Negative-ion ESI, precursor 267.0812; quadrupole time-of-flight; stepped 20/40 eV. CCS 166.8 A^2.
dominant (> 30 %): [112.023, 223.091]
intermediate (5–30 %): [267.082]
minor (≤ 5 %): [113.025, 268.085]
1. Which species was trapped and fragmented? [M-H]-
2. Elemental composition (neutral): C12H16N2O3S
3. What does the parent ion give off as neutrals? CO2 (carbon dioxide) to 223.091
4. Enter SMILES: CCc1ncc(C(=O)N2CCCC(C(=O)O)C2)s1
5. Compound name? 1-(2-ethyl-1,3-thiazole-5-carbonyl)piperidine-3-carboxylic acid
